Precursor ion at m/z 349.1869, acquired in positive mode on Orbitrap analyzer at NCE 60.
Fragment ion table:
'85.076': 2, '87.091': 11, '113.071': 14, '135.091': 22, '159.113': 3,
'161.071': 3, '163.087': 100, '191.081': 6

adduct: [M+H]+
formula: C17H24N4O4
smiles: Cn1nc2c(cc1=O)CC(C(=O)N1CCN(C(=O)OCC)CC1)CC2
